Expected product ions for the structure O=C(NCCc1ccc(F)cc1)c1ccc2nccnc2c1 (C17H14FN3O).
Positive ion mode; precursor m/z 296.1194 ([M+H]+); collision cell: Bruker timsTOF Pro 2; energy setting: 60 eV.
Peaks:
130.0533 100
77.0388 55 C6H5+
103.0550 49
129.0456 40
102.0345 21
103.0419 15
104.0535 10
123.0612 6 C8H8F+
